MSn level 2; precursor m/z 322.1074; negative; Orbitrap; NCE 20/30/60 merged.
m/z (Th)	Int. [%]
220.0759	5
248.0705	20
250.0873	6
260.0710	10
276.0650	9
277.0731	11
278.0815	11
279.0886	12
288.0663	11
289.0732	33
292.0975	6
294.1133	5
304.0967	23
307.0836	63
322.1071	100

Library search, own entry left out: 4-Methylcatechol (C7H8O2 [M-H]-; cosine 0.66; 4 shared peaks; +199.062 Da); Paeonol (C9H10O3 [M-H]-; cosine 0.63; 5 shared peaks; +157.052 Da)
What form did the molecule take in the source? [M]-
Suggest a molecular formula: C19H16NO4+
MS2 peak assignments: 307.0836 C18H13NO4-; 304.0967 C19H14NO3-; 289.0732 C18H11NO3-; 279.0886 C17H13NO3-; 248.0705 C16H10NO2-
Based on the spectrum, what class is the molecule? Alkaloids and derivatives > Protoberberine alkaloids and derivatives
Compound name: Groenlandicine
Canonical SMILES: COc1cc2c(cc1O)CC[n+]1cc3c4c(ccc3cc1-2)OCO4
Known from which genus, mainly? Coptis
